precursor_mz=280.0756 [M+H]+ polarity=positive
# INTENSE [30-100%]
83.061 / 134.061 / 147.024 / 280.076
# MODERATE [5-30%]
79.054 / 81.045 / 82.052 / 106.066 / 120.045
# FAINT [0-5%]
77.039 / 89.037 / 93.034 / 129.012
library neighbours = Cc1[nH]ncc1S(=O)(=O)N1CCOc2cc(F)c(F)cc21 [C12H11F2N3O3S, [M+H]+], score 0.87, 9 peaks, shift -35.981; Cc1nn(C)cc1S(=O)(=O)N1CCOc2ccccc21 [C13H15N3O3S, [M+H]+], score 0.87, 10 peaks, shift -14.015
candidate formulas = C10H7F2N7O (+1.1 ppm), C12H13N3O3S (+2.0 ppm), C11H15ClFNO4 (+3.4 ppm), C17H10FNO2 (-4.4 ppm), C12H13F4NS (-7.7 ppm); 39 CHNOPSFCl formulas within 10 ppm
formula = C12H13N3O3S
precursor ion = C12H14N3O3S+
fragments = 134.061 C8H8NO+, 83.061 C4H7N2+, 82.052 C4H6N2+
smiles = c12ccccc1N(S(=O)(=O)c1cn[nH]c1C)CCO2
instrument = Bruker timsTOF Pro 2
collision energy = 20/40/60 eV combined
ccs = 160.9
